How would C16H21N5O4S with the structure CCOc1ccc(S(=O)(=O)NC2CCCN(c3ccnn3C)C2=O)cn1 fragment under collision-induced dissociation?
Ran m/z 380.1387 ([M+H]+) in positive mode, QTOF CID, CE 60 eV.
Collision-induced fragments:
large | 110.072 [C5H8N3+], 150.103 [C8H12N3+]
medium | 77.039, 94.029 [C5H4NO+], 95.061 [C5H7N2+], 98.072 [C4H8N3+], 99.056, 107.037, 108.056 [C5H6N3+], 109.076 [C6H9N2+], 122.072 [C6H8N3+], 123.079, 124.051 [C5H6N3O+], 141.996 [C5H4NO2S+], 165.115 [C8H13N4+], 175.019
